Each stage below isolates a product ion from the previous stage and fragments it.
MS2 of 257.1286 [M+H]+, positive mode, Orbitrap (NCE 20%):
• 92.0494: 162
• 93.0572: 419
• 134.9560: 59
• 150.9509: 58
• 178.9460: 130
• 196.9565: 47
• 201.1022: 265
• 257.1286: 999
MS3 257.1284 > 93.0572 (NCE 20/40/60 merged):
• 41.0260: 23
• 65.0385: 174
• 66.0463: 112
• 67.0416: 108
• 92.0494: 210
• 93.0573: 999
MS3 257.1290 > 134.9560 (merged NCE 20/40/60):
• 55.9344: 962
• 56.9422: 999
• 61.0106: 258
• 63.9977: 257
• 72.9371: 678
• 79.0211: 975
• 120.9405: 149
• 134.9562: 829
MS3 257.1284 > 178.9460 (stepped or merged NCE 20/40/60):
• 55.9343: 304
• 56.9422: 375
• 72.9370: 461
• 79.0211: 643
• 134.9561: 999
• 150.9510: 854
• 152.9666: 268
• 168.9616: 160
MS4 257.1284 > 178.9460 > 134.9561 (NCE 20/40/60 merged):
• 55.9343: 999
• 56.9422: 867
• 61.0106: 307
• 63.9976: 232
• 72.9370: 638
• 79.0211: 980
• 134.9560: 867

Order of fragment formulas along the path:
C15H17N2O2+ -(C9H10NO2)-> C6H7N+
Formula	C15H16N2O2
Smiles	CCC(=O)Nc1cccc(OCc2cccnc2)c1
